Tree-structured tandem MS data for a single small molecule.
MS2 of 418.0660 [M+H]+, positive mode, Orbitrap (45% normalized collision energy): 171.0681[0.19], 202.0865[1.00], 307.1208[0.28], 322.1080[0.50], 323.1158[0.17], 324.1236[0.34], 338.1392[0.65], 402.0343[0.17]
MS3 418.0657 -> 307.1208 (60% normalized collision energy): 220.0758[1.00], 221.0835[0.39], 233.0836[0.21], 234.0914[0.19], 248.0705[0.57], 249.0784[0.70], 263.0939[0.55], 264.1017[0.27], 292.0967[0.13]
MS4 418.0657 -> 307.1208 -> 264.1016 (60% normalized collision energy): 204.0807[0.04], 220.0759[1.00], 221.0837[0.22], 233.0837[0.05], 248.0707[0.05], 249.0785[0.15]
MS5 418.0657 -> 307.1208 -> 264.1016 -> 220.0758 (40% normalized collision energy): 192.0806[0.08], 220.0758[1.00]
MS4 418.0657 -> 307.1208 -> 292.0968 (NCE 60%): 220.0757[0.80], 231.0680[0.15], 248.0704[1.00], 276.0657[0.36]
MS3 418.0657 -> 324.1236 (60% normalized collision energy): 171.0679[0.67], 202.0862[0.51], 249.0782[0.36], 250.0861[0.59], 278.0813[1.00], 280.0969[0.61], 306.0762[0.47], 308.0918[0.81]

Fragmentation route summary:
C20H21BrNO4+ -(CH4BrO)-> C19H17NO3+ -(C2H3O)-> C17H14NO2+ -(C2H4O)-> C15H10NO+
C20H21BrNO4+ -(CH4BrO)-> C19H17NO3+ -(CH3)-> C18H14NO3+
C20H21BrNO4+ -(CH3Br)-> C19H18NO4+
FORMULA: C20H20BrNO4
CLASS: Isoquinolines and derivatives / Benzylisoquinolines
SMILES: COc1cc(Br)c(Cc2nccc3cc(OC)c(OC)cc23)cc1OC
